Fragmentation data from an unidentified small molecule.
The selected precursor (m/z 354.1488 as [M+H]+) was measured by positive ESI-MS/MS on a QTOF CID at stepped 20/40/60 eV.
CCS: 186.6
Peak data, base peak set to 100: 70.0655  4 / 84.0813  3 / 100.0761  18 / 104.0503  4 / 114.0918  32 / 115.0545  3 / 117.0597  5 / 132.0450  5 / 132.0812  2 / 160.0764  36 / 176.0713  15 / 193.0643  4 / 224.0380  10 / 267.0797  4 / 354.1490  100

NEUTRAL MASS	353.1409
FORMULA	C16H23N3O4S
GROUPS	lactam; tertiary amine; sulfonamide; benzene ring; morpholine
SMILES	O=C1CCCN1c1ccc(S(=O)(=O)NCCN2CCOCC2)cc1
